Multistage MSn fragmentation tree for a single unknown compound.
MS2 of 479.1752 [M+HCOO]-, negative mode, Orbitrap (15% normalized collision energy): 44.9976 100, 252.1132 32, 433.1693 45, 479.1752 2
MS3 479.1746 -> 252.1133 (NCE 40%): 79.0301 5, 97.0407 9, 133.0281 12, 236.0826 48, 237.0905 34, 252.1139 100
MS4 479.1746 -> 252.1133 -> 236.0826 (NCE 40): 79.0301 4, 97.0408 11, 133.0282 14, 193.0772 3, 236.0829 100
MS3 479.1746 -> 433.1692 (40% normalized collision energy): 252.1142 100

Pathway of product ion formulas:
C25H27N4O4S- -(C10H13NO3S)-> C15H14N3O- -(CH4)-> C14H10N3O-
C25H27N4O4S- -(CH2O2)-> C24H25N4O2S-
- Deduce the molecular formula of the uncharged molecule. C24H26N4O2S
- SMILES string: CC(C)c1ccc(-c2cc3c(=O)n(CCC(=O)NCCc4cccs4)ccn3n2)cc1
